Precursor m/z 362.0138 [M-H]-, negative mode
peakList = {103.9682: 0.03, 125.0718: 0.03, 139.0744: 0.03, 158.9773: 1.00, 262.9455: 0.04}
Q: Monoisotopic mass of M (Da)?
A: 363.0211
Q: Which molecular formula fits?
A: C13H15Cl2N3O3S
Q: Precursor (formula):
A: C13H14Cl2N3O3S-
Q: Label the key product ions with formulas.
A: 158.9773 C7H5Cl2-
Q: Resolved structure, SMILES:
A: C(C)(C)(C)c1nc(NS(=O)(=O)Cc2ccc(Cl)cc2Cl)no1
Q: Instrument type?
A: Bruker timsTOF Pro 2
Q: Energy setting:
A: 40 eV
Q: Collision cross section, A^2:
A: 182.1
